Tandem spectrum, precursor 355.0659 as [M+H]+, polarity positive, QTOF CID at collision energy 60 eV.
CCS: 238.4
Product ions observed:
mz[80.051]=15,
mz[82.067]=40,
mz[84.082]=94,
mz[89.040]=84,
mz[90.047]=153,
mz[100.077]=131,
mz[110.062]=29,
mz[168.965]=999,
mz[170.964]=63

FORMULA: C15H19BrN2O3
SMILES: CC(=O)N1CCCC(O)(C(=O)NCc2ccccc2Br)C1
NAME: 1-acetyl-N-[(2-bromophenyl)methyl]-3-hydroxypiperidine-3-carboxamide
